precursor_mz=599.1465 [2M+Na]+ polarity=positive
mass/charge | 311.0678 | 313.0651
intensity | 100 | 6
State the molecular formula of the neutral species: C11H16N2O5S. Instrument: Bruker timsTOF Pro 2. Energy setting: 20/40/60 eV combined. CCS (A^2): 239.9.
